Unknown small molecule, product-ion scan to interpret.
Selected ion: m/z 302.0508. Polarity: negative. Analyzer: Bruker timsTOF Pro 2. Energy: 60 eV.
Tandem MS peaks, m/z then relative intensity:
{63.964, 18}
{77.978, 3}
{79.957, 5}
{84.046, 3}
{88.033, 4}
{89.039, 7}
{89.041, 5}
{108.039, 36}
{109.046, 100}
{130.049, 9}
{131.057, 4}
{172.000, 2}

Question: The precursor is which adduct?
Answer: [M-H]-
Question: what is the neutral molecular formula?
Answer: C12H14FNO5S
Question: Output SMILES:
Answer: O=C(O)C1COCCN1S(=O)(=O)Cc1cccc(F)c1
